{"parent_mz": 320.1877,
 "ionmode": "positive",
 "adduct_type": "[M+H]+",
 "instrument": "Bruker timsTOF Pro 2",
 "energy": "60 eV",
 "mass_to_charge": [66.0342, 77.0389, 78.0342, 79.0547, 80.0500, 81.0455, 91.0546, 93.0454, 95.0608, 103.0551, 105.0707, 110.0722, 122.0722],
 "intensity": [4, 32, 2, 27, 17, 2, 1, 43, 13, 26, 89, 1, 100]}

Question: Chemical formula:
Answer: C19H21N5
Question: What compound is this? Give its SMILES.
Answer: Cc1ccnc(N2CCc3c(ncn3CCc3ccccc3)C2)n1
